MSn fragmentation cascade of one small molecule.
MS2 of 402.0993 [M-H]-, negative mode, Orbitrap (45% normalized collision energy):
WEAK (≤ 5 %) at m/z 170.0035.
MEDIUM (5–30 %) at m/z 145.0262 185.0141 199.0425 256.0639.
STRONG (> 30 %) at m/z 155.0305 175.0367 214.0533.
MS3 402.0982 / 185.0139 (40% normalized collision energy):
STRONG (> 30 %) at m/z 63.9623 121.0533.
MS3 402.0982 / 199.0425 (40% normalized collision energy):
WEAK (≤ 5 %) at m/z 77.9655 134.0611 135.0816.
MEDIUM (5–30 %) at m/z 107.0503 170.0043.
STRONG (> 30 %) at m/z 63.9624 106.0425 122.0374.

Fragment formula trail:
C18H19F3NO4S-, minus C9H8F3NO gives C9H11O3S-
Best-fit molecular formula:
C18H20F3NO4S
Which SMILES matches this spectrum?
CCOc1ccc(S(=O)(=O)NCC(O)c2ccc(C(F)(F)F)cc2)cc1C
